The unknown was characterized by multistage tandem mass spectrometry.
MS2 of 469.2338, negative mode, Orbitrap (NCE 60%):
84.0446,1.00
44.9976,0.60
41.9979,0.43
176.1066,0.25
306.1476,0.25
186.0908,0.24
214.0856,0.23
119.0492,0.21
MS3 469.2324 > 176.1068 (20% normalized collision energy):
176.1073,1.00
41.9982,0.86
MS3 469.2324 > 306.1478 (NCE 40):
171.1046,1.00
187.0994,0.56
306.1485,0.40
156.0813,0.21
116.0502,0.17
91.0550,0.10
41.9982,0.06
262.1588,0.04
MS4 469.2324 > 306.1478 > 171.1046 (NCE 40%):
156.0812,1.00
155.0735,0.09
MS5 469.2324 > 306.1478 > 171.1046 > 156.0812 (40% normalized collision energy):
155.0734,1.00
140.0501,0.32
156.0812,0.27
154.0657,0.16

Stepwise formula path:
C26H33N2O6- -(C15H19NO5)-> C11H14NO-
adduct	[M+HCOO]-
formula	C25H32N2O4
smiles	COC(=O)CCCNC(=O)C(Cc1ccccc1)NC(=O)c1ccc(C(C)(C)C)cc1
